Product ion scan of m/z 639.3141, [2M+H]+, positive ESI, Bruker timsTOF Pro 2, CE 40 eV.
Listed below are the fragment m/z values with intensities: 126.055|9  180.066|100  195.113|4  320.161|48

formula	C16H21N3O4
smiles	Cc1cc(O)cc(=O)n1CCC(=O)N1CCCC2C(=O)NCC21
